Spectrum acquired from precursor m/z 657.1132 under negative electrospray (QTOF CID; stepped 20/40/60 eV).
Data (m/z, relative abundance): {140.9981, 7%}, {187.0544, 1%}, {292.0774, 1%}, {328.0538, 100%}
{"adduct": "[2M-H]-", "neutral_mass": "329.0601", "precursor_ion": "C26H31Cl2N6O6S2-", "formula": "C13H16ClN3O3S", "rdbe": "7", "groups": "phenol; aniline nitrogen; sulfonamide; benzene ring; imidazole; aryl chloride", "smiles": "CC(C)Cn1cnc(S(=O)(=O)Nc2cc(O)ccc2Cl)c1"}
